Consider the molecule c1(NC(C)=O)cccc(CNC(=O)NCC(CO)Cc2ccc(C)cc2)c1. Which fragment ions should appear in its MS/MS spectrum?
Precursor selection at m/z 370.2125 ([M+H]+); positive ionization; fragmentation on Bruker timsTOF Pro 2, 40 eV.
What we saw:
180.1384=12 [C11H18NO+]
148.0762=100 [C9H10NO+]
145.1016=29 [C11H13+]
130.0777=2 [C10H10+]
106.0656=15 [C7H8N+]
105.0702=30 [C8H9+]
CCS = 183.4
